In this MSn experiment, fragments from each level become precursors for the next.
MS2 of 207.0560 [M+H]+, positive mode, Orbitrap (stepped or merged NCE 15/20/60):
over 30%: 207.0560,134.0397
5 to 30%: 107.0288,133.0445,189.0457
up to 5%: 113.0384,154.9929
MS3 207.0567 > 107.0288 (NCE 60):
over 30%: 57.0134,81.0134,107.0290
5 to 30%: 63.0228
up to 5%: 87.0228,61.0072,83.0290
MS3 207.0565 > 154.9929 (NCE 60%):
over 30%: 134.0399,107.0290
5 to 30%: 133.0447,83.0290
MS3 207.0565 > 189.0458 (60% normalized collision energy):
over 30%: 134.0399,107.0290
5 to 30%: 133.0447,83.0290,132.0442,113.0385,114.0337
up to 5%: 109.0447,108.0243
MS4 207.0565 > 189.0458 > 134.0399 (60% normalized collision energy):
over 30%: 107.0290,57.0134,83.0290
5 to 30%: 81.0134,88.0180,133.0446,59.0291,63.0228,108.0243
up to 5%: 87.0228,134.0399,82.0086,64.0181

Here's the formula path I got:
C10H8FN2O2+ -(H2O)-> C10H6FN2O+ -(C2HNO)-> C8H5FN+
{"formula": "C10H7FN2O2", "smiles": "O=C(O)c1cc(-c2ccccc2F)n[nH]1"}
